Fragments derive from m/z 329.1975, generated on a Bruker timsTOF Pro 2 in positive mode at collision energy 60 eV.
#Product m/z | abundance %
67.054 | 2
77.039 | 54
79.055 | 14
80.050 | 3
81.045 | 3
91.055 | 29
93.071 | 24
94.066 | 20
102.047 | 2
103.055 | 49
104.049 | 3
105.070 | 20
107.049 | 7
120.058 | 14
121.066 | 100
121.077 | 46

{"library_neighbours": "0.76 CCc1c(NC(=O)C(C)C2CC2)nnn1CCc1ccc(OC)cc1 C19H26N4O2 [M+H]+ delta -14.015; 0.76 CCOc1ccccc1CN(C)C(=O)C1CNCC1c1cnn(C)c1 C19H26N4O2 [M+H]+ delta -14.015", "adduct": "[M+H]+", "formula": "C18H24N4O2", "smiles": "CCOc1ccccc1CCNC(=O)NC1CCc2cn[nH]c2C1"}
